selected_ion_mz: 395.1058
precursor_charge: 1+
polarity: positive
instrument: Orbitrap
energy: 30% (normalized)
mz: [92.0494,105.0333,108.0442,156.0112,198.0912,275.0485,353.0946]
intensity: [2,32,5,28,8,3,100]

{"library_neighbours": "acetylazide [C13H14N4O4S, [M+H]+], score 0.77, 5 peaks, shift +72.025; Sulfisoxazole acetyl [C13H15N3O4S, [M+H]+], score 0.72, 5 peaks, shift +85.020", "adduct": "[M+H]+", "candidate_formulas": "C21H18N2O4S (-0.5 ppm), C13H28ClO7PS (+0.9 ppm), C16H13F3N6O3 (-4.1 ppm), C11H19N6O8P (-4.2 ppm), C11H19ClF4N6OS (+5.0 ppm); 97 CHNOPSFCl formulas within 5 ppm", "formula": "C21H18N2O4S", "precursor_ion": "C21H19N2O4S+", "fragments": "353.0946 C19H17N2O3S+; 156.0112 C6H6NO2S+; 105.0333 C7H5O+", "neutral_losses": "C2H2O (ketene) to 353.0946", "smiles": "CC(=O)Nc1ccc(S(=O)(=O)Nc2ccc(C(=O)c3ccccc3)cc2)cc1"}
